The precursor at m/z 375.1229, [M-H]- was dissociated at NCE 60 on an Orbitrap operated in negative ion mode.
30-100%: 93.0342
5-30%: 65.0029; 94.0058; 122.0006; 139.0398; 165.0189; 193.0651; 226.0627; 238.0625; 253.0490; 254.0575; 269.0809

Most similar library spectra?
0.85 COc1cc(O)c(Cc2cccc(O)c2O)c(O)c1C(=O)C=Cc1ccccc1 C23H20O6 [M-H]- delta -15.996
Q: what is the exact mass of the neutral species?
376.1311
Candidate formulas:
C10H25ClN6O5S (+1.6 ppm), C16H22F6OS (+1.7 ppm), C23H20O5 (-2.4 ppm), C14H14F2N10O (-4.9 ppm); 65 CHNOPSFCl formulas within 5 ppm
Formula:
C23H20O5
What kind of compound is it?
Diarylheptanoids / Linear diarylheptanoids
What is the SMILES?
COc1cc(O)c(Cc2ccccc2O)c(O)c1C(=O)C=Cc1ccccc1
